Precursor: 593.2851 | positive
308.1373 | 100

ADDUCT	[2M+Na]+
NEUTRAL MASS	285.1477
FORMULA	C16H19N3O2
INSTRUMENT	Bruker timsTOF Pro 2
COLLISION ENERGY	40 eV
CCS	247.2
